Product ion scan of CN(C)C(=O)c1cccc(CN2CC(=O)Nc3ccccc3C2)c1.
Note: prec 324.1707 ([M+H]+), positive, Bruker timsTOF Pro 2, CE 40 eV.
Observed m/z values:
162.091, 5% (C10H12NO+); 119.050, 100% (C8H7O+); 106.066, 80% (C7H8N+); 91.054, 29% (C7H7+)
Ion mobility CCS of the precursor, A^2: 172.7
